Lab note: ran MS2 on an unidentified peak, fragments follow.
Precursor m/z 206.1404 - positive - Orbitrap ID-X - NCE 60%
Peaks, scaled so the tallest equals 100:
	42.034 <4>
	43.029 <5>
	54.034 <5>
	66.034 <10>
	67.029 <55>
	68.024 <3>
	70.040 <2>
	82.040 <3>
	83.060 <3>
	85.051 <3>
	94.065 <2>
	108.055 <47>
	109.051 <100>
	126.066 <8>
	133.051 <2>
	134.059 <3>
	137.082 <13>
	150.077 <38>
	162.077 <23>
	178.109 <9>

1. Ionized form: [M+H]+
2. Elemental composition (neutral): C10H15N5
3. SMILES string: CCN(CC)c1cc(C)nc2ncnn12
4. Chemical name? trapidil
